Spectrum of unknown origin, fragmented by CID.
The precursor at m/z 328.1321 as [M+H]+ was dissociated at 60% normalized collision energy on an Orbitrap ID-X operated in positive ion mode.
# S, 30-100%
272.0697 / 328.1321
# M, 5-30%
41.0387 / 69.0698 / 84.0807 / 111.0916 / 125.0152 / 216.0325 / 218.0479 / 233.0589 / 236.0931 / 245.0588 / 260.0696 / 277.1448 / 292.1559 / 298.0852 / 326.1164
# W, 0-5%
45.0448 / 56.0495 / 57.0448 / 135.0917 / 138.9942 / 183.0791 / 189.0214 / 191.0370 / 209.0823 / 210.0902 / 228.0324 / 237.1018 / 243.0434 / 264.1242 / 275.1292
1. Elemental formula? C17H18ClN5
2. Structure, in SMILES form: c1(-n2ncc3c(N4CCCCC4)ncnc32)ccc(Cl)cc1C
